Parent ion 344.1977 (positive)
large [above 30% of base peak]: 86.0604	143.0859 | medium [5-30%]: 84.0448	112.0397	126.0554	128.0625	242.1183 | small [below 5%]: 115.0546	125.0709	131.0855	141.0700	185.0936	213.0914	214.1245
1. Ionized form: [M+H]+
2. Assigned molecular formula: C19H25N3O3
3. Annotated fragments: 143.0859 C11H11+; 128.0625 C10H8+; 126.0554 C6H8NO2+; 86.0604 C4H8NO+; 84.0448 C4H6NO+
4. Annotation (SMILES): CC(=O)NCCNC(=O)CCC(=O)N1CC=C(c2ccccc2)CC1
5. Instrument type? Bruker timsTOF Pro 2
6. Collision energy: 40 eV
7. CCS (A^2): 194.2
